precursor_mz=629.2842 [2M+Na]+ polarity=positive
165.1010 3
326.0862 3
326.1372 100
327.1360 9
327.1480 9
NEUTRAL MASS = 303.1471
FORMULA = C17H21NO4
PRECURSOR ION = C34H42N2NaO8+
FRAGMENTS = 326.1372 C17H21NNaO4+
INSTRUMENT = Bruker timsTOF Pro 2
COLLISION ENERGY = 60 eV
CCS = 244.0
